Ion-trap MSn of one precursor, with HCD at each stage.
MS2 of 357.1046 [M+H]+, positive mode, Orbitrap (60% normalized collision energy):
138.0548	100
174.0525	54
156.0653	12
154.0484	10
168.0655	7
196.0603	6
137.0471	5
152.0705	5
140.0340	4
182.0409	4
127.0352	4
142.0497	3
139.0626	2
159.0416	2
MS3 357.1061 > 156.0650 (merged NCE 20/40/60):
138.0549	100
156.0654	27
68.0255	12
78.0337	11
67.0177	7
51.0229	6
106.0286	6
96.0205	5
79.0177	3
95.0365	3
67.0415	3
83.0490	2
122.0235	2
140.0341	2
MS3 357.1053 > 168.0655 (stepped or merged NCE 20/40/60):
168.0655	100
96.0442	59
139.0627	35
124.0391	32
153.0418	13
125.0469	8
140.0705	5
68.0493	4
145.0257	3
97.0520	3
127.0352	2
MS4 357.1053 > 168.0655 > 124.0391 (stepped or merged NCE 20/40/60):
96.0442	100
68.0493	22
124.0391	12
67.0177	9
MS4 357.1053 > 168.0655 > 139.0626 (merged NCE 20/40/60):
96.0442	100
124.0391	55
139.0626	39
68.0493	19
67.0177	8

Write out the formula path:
C16H16F3N2O4+ -(C9H6F3NO)-> C7H10NO3+
C16H16F3N2O4+ -(C8H6F3NO)-> C8H10NO3+ -(C2H4O)-> C6H6NO2+
C16H16F3N2O4+ -(C8H6F3NO)-> C8H10NO3+ -(CHO)-> C7H9NO2+
Formula	C16H15F3N2O4
Smiles	OCc1cc(=O)c(OC)cn1CC(=O)Nc1cccc(C(F)(F)F)c1
